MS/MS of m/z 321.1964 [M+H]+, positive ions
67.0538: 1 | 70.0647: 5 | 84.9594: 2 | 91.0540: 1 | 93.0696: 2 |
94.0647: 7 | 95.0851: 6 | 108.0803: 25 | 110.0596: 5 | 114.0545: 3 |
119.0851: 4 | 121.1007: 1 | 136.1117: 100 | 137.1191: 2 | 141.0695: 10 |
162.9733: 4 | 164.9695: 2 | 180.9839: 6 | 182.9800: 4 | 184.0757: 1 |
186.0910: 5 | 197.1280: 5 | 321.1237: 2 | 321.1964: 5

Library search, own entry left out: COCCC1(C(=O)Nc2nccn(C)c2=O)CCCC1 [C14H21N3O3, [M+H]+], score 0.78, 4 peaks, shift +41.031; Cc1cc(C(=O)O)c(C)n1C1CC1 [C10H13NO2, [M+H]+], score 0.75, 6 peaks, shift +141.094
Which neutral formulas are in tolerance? C21H24N2O (+0.8 ppm), C11H22F2N8O (+2.1 ppm), C18H25FN2O2 (-2.8 ppm), C16H24F4N2 (+4.9 ppm); 11 CHNOPSFCl formulas within 5 ppm
Q: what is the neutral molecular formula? C21H24N2O
What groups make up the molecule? amide, benzene ring
Structure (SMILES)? CC(=NNC(=O)Cc1cccc2ccccc12)C1CC2CCC1C2
Which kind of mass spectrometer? Orbitrap ID-X
CE: 30% (normalized)
